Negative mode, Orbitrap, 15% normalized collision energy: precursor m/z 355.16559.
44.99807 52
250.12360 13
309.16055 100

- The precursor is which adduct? [M+HCOO]-
- Possible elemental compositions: C11H26N4O4S (-0.3 ppm), C9H20F2N8O2 (-1.1 ppm), C19H22N2O2 (-2.4 ppm), C12H27FN4S2 (+4.1 ppm), C13H27ClN2O4 (+4.7 ppm); 12 CHNOPSFCl formulas within 5 ppm
- What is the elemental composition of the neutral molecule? C19H22N2O2
- Annotate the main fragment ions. 309.16055 C19H21N2O2-, 250.12360 C17H16NO-
- Translate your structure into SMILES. CC(=O)NC(Cc1ccccc1)C(=O)NC(C)c1ccccc1
